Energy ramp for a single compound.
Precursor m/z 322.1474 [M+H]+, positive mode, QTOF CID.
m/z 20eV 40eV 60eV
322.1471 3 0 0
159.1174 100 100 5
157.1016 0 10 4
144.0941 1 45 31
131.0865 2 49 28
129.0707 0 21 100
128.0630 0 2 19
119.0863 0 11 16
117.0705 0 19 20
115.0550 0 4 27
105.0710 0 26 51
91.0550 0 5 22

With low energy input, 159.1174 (C12H15+) is the prominent product ion; with high energy input, 129.0707 (C10H9+) is.
{"fragments": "159.1174 C12H15+; 157.1016 C12H13+; 144.0941 C11H12+; 131.0865 C10H11+; 129.0707 C10H9+; 128.0630 C10H8+; 119.0863 C9H11+; 117.0705 C9H9+", "formula": "C17H23NO3S", "name": "2-(cyclopropanesulfonyl)-1-(3,3,5-trimethyl-1,2,3,4-tetrahydroisoquinolin-2-yl)ethan-1-one", "smiles": "Cc1cccc2c1CC(C)(C)N(C(=O)CS(=O)(=O)C1CC1)C2"}
